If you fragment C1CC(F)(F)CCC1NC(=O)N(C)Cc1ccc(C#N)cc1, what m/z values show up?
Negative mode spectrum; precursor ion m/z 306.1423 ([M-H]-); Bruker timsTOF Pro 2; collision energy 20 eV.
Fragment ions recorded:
- Intense, > 30 %: 306.1428 [C16H18F2N3O-] 286.1362 [C16H17FN3O-] 102.0350 [C7H4N-] 145.0768 [C9H9N2-]
- Moderate, 5–30 %: 140.0512 [C7H7FNO-]
- Faint, ≤ 5 %: 130.0526 [C8H6N2-] 291.1193 [C15H15F2N3O-]
Ion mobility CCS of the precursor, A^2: 174.5
